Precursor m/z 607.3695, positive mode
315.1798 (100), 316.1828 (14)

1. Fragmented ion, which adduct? [2M+Na]+
2. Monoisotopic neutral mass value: 292.1899
3. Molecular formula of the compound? C15H24N4O2
4. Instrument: Bruker timsTOF Pro 2
5. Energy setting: 20 eV
6. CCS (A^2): 242.1
